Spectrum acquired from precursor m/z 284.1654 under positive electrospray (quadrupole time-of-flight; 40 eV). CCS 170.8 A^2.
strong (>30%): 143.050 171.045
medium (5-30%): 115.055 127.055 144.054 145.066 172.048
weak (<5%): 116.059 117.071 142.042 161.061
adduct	[M+H]+
formula	C18H21NO2
smiles	CC(C)(CNC(=O)c1cccc2cc(O)ccc12)C1CC1
